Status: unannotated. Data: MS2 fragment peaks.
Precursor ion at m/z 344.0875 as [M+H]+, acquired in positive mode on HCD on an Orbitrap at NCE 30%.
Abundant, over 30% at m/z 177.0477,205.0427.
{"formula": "C17H17N3OS2", "smiles": "CSc1ccccc1NC(=O)CN(C)c1nc2ccccc2s1"}
